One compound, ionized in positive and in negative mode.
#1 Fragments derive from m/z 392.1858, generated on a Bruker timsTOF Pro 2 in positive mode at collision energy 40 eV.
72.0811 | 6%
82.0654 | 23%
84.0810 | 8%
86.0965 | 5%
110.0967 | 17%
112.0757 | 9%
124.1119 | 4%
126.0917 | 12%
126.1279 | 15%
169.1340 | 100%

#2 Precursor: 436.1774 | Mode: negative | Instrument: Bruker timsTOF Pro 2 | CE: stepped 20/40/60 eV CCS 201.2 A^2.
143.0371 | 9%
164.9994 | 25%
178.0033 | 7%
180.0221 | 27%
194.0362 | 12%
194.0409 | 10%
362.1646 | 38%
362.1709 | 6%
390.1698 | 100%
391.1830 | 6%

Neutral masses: 391.1785 from 392.1858 as [M+H]+, 391.1792 from 436.1774 as [M+HCOO]-.
Formula	C19H26ClN5O2
Fragments	from the [M+H]+ precursor, 169.1340 C9H17N2O+, 126.1279 C8H16N+, 126.0917 C7H12NO+, 110.0967 C7H12N+, 82.0654 C5H8N+
Smiles	COc1ccc(Cl)c(-c2cn(CC(=O)NC3CCN(C(C)C)CC3)nn2)c1
Name	2-[4-(2-chloro-5-methoxyphenyl)-1H-1,2,3-triazol-1-yl]-N-[1-(propan-2-yl)piperidin-4-yl]acetamide
